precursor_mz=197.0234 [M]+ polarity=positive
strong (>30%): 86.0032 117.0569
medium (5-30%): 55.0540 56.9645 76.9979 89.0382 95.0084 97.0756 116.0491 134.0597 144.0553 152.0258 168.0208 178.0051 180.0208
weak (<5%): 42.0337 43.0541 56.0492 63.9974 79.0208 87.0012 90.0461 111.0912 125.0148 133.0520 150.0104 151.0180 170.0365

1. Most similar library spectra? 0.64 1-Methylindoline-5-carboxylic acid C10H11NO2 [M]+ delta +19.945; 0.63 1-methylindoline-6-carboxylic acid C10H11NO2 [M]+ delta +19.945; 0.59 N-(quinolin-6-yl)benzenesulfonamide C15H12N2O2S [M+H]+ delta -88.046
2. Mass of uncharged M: 197.0244
3. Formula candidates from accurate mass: C8H8NO3P (-1.2 ppm), C9H8ClNO2 (-2.1 ppm), C5H6F3N3S (+2.5 ppm); 5 CHNOPSFCl formulas within 5 ppm
4. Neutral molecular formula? C9H8ClNO2
5. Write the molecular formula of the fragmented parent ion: C9H8ClNO2+
6. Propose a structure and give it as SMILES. O=C(O)c1cc2c(cc1Cl)NCC2
7. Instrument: Orbitrap ID-X
8. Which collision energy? NCE 60%
